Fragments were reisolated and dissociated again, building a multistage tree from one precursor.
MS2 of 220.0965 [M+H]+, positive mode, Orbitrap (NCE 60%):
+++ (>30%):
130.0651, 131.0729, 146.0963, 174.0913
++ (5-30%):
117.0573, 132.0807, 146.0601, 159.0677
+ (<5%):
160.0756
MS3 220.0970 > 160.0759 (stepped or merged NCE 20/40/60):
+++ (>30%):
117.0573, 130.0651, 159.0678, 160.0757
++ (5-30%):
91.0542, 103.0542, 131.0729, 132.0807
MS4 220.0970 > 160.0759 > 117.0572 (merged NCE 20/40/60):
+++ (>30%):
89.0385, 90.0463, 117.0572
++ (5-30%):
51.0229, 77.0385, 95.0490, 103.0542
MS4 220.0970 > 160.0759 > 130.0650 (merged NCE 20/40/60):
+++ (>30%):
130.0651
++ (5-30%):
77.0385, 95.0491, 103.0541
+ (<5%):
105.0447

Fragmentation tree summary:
C12H14NO3+ -(C2H4O2)-> C10H10NO+ -(C2H3O)-> C8H7N+
C12H14NO3+ -(C2H4O2)-> C10H10NO+ -(CH2O)-> C9H8N+
1. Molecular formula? C12H13NO3
2. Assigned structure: CN1C(=O)CC(C)(C(=O)O)c2ccccc21
